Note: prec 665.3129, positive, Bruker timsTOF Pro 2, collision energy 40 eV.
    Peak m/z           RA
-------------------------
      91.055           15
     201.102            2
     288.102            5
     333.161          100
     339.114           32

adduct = [2M+H]+
neutral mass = 332.1525
formula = C21H20N2O2
precursor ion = C42H41N4O4+
fragments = 333.161 C21H21N2O2+, 288.102 C19H14NO2+, 91.055 C7H7+
diagnostic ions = 91.055 = benzyl/tropylium
smiles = CN(C)C(=O)c1ccc(NC(=O)Cc2cccc3ccccc23)cc1
name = N,N-dimethyl-4-[2-(naphthalen-1-yl)acetamido]benzamide
